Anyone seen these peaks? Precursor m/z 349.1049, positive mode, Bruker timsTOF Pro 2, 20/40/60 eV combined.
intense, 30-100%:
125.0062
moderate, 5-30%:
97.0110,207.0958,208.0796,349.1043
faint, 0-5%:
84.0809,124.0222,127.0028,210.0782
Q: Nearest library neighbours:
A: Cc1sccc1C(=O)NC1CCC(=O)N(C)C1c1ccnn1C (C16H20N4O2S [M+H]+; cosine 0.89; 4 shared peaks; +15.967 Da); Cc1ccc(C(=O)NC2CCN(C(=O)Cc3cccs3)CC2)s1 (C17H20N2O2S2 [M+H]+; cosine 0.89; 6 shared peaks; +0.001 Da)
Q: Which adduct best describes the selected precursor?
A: [M+H]+
Q: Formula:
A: C17H20N2O2S2
Q: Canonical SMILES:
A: Cc1cscc1C(=O)NCC(NC(=O)c1cscc1C)C1CC1
